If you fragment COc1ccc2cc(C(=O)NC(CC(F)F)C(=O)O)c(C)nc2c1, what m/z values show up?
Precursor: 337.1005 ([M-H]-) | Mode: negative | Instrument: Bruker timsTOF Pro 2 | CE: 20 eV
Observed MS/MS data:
172.077	19 = C11H10NO-
199.088	5 = C12H11N2O-
238.075	11 = C14H10N2O2-
253.099	47 = C15H13N2O2-
273.105	27
293.111	100 = C15H15F2N2O2-
297.089	6 = C16H13N2O4-
337.101	90 = C16H15F2N2O4-
